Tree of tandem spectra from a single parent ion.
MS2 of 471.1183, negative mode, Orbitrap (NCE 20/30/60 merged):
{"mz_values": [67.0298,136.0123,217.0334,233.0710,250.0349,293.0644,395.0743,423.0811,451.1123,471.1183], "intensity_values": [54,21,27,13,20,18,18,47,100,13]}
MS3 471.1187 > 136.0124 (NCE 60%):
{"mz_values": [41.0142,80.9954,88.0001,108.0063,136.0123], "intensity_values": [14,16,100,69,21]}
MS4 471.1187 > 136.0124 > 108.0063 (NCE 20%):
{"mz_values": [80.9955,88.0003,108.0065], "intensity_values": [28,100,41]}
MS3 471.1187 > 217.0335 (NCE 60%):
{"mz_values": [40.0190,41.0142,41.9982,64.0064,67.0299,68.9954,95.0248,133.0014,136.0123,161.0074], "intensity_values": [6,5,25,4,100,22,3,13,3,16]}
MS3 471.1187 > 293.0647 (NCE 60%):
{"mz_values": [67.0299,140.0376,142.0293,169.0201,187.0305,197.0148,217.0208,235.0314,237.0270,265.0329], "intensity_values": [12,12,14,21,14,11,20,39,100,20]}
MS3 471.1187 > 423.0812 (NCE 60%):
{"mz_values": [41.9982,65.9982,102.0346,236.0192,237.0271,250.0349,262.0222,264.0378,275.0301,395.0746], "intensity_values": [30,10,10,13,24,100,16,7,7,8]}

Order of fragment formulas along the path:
C22H15F4N6O2- -(C19H14FN3O2)-> C3HF3N3- -(N2)-> C3HF3N-
C22H15F4N6O2- -(C2H5F)-> C20H10F3N6O2-
Question: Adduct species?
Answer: [M-H]-
Question: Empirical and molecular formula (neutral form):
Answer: C22H16F4N6O2
Question: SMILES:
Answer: O=C(c1cc(Cc2n[nH]c(=O)c3ccccc23)ccc1F)N1CCn2nc(C(F)(F)F)nc2C1
Question: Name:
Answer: Fluzoparib
